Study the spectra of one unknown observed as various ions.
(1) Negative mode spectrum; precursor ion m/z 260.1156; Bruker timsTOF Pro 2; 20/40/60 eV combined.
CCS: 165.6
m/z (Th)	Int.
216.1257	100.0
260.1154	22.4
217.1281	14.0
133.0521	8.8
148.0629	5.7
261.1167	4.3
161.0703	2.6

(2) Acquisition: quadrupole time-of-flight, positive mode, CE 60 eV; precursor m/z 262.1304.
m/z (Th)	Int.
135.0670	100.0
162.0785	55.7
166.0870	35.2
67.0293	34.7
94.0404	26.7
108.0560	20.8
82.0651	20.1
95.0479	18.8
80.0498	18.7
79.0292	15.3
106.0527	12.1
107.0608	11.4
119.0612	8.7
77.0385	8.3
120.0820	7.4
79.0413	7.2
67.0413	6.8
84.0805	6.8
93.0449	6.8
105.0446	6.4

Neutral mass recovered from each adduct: 261.1229 from 260.1156 as [M-H]-, 261.1231 from 262.1304 as [M+H]+.
formula	C12H15N5O2
fragments	from the [M-H]- precursor, 216.1257 C11H14N5-, 148.0629 C6H6N5-, 133.0521 C6H5N4-
smiles	Cc1nc2ccc(N3CCCC(C(=O)O)C3)nn2n1
